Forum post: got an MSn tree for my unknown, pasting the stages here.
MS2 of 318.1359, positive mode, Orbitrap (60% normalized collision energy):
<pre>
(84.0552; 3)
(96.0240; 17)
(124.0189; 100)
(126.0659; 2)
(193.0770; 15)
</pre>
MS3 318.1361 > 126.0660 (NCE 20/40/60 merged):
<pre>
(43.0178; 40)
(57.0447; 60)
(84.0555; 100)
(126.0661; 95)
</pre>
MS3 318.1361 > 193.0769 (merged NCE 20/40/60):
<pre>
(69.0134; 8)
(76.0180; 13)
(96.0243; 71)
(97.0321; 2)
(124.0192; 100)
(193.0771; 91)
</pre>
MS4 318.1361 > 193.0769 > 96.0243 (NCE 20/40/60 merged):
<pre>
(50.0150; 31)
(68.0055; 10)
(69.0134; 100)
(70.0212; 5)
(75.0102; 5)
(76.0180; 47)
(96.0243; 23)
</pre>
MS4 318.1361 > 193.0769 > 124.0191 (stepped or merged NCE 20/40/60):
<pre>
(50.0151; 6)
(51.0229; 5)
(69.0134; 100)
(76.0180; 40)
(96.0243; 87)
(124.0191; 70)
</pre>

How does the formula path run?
C15H17FN5O2+ -(C10H9FN2O)-> C5H8N3O+
C15H17FN5O2+ -(C5H7N3O)-> C10H10FN2O+ -(C5H7NO)-> C5H3FN+
C15H17FN5O2+ -(C5H7N3O)-> C10H10FN2O+ -(C4H7N)-> C6H3FNO+
Question: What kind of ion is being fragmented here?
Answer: [M+H]+
Question: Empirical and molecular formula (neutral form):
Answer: C15H16FN5O2
Question: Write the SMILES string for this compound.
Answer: CC(=O)Nc1cnn(C2CCN(C(=O)c3ccncc3F)C2)c1
